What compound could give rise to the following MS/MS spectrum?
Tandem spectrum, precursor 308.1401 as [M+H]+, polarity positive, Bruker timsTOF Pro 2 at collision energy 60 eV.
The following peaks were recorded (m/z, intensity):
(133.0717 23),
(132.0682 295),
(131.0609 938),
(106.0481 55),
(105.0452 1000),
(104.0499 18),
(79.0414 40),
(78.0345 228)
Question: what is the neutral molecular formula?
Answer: C18H17N3O2
Question: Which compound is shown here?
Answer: N-[3-({imidazo[1,2-a]pyridin-2-yl}methoxy)phenyl]cyclopropanecarboxamide
Question: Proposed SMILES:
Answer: O=C(Nc1cccc(OCc2cn3ccccc3n2)c1)C1CC1
